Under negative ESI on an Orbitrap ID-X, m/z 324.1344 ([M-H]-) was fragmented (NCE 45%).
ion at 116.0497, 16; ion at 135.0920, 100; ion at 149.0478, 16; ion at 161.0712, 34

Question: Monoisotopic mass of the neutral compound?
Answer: 325.1426
Question: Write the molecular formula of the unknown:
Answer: C18H19N3O3
Question: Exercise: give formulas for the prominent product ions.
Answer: 161.0712 C9H9N2O-; 149.0478 C8H7NO2-; 135.0920 C8H11N2-; 116.0497 C8H6N-
Question: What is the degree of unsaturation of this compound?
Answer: 11
Question: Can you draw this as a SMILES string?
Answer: c1(NCc2ccc3c(c2)n(C)c(=O)n3C)cc(C(=O)O)ccc1C
